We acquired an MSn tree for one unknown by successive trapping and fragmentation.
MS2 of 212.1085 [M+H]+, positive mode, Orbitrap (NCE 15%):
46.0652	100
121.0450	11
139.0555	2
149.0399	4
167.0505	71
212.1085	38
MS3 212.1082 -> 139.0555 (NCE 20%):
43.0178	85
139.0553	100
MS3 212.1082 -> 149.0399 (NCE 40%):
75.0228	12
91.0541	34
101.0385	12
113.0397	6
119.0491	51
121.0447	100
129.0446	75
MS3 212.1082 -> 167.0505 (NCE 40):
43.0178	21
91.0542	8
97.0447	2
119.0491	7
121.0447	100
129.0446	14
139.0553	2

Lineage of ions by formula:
C11H15FNO2+ -(C3H7NO)-> C8H8FO+
C11H15FNO2+ -(C2H9NO)-> C9H6FO+
C11H15FNO2+ -(C2H7N)-> C9H8FO2+
Formula	C11H14FNO2
Smiles	CN(C)C(C)(C(=O)O)c1ccc(F)cc1
